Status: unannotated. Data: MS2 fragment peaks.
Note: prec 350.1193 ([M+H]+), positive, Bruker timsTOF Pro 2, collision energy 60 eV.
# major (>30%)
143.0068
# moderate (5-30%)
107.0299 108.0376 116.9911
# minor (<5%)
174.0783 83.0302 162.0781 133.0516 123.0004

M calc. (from [M+H]+): 350.1193 - 1.0073 = 349.1120 Da
formula_candidates=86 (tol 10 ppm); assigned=C16H17ClFN5O; error=+4.2 ppm; rdbe=10
Explained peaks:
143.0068 C7H5ClF+, loss of C9H13N5O
108.0376 C7H5F+, loss of C9H13ClN5O
107.0299 C7H4F+, loss of C9H14ClN5O
Product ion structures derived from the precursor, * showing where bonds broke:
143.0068 *Cc1ccc(F)c(Cl)c1
108.0376 *Cc1ccc(F)c(*)c1
107.0299 *Cc1ccc(F)c(*)c1
Match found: C16H17ClFN5O / COCCN(Cc1ccc(F)c(Cl)c1)c1ncnc2c1cnn2C
